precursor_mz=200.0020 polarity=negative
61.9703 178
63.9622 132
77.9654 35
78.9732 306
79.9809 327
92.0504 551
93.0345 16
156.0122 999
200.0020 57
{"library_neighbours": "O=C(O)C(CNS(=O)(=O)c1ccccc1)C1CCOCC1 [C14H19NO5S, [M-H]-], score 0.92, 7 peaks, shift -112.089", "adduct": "[M-H]-", "neutral_mass": "201.0096", "formula": "C7H7NO4S", "fragments": "156.0122 C6H6NO2S-, 79.9809 H2NO2S-, 78.9732 HNO2S-, 77.9654 NO2S-, 63.9622 O2S-, 61.9703 NOS-", "smiles": "NS(=O)(=O)c1ccc(C(=O)O)cc1", "name": "4-Sulfamoylbenzoic acid", "instrument": "Orbitrap ID-X, MSn scans merged into one pseudo-MS2", "collision_energy": "stepped or merged NCE 20/30/40/60"}
